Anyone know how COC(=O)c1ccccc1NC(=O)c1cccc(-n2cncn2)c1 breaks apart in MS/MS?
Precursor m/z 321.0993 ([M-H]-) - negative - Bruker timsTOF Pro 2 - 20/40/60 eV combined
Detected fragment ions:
S (> 30 %): 321.0994 / 262.0627. M (5–30 %): 289.0713 / 218.0726 / 144.0558 / 142.0416 / 68.0261.
Ion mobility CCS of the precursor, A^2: 175.2
